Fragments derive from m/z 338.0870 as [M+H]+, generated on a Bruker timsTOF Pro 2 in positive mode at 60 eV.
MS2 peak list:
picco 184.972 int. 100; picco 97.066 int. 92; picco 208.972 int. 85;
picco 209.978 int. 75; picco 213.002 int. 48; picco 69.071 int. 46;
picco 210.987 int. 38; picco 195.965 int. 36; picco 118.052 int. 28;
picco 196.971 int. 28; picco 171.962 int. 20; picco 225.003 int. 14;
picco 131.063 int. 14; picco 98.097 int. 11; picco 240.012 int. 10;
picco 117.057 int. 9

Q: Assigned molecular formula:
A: C15H20BrN3O
Q: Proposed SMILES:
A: CCC1(C(=O)N2CCCC(c3ncc(Br)cn3)C2)CC1
